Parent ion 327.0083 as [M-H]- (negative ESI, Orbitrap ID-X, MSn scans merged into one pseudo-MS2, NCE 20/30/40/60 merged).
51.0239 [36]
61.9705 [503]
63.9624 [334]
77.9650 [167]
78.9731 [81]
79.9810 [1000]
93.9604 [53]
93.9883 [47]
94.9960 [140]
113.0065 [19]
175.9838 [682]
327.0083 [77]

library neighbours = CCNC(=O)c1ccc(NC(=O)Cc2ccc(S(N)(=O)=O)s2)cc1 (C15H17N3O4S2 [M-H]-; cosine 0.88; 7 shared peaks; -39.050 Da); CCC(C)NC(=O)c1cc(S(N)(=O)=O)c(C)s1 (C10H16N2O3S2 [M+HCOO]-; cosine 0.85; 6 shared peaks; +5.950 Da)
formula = C10H11F3N2O3S2
groups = amide, sulfonamide, thiophene, trifluoromethyl
smiles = NS(=O)(=O)c1ccc(CC(=O)NC2(C(F)(F)F)CC2)s1
